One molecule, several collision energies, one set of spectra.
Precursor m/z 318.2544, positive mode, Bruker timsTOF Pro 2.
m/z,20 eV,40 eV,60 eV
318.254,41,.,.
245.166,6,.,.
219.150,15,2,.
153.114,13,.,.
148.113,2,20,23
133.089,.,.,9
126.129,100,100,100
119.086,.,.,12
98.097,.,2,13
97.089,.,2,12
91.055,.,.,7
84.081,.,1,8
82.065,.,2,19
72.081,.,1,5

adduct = [M+H]+
fragments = 219.150 C13H19N2O+; 148.113 C10H14N+; 126.129 C8H16N+; 98.097 C6H12N+; 97.089 C6H11N+; 82.065 C5H8N+
formula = C19H31N3O
smiles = CCN1CCC(CNc2ccc(C(=O)N(CC)CC)cc2)CC1
